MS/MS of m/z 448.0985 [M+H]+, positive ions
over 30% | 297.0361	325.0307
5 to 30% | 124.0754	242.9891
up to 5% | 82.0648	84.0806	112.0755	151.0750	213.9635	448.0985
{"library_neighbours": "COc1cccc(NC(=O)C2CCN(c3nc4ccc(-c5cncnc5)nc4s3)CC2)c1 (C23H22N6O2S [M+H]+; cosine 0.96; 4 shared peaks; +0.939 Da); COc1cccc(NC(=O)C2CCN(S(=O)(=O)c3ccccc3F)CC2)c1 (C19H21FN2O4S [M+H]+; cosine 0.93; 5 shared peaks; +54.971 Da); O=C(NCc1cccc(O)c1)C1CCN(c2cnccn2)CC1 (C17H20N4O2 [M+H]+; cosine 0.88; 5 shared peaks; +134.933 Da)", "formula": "C20H21N3O5S2", "precursor_ion": "C20H22N3O5S2+", "fragments": "325.0307 C13H13N2O4S2+; 297.0361 C12H13N2O3S2+; 242.9891 C8H7N2O3S2+; 213.9635 C7H4NO3S2+; 124.0754 C7H10NO+", "diagnostic_ions": "84.0806 = tetrahydropyridinium (piperidine type)", "smiles": "[nH]1c(=O)sc2cc(S(=O)(=O)N3CCC(C(=O)Nc4cccc(OC)c4)CC3)ccc12", "name": "N-(3-methoxyphenyl)-1-[(2-oxo-2,3-dihydro-1,3-benzothiazol-6-yl)sulfonyl]piperidine-4-carboxamide", "instrument": "Orbitrap ID-X", "collision_energy": "NCE 20"}
